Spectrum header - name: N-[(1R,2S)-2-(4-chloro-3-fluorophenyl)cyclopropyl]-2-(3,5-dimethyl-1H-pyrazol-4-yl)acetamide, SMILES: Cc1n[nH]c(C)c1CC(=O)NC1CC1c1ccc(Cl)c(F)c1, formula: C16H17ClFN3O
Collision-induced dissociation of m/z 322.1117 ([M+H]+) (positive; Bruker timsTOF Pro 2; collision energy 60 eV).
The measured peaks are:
	68.051[0.03]
	82.066[0.03]
	107.030[0.04]
	109.077[1.00]
	133.046[0.91]
	134.053[0.69]
	143.007[0.16]
	167.007[0.03]
CCS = 187.7
